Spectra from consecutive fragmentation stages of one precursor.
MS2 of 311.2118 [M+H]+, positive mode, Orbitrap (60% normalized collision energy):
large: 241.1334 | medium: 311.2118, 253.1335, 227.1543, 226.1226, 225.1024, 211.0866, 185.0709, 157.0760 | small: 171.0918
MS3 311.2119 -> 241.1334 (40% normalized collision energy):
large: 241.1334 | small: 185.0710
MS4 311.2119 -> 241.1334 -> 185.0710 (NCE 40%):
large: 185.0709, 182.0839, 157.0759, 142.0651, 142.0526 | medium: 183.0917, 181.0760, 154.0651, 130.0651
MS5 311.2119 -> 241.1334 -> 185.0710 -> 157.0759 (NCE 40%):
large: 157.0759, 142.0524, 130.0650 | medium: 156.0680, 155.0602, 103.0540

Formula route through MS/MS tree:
C20H27N2O+ -(C5H10)-> C15H17N2O+ -(C4H8)-> C11H9N2O+ -(CO)-> C10H9N2+
{"formula": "C20H26N2O", "name": "3,3-dimethyl-9-(pentylamino)-3,4-dihydro-1(2H)-acridinone", "smiles": "CCCCCNc1c2c(nc3ccccc13)CC(C)(C)CC2=O"}
